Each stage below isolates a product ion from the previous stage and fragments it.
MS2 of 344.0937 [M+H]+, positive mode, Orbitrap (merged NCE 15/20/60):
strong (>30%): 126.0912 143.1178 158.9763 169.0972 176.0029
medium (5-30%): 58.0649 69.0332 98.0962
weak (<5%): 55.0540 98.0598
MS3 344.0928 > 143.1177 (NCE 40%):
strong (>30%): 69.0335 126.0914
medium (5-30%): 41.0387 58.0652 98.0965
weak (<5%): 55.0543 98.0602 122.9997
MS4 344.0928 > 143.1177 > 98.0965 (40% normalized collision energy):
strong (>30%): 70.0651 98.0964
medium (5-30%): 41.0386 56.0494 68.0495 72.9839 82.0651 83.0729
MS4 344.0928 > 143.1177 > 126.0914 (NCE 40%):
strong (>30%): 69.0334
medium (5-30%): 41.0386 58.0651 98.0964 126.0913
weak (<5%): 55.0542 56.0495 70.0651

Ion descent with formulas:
C15H20Cl2N3O2+ -(C8H5Cl2NO)-> C7H15N2O+ -(CH3NO)-> C6H12N+
C15H20Cl2N3O2+ -(C8H5Cl2NO)-> C7H15N2O+ -(H3N)-> C7H12NO+
Formula	C15H19Cl2N3O2
Smiles	CC(CN1CCCC1=O)NC(=O)NCc1cccc(Cl)c1Cl
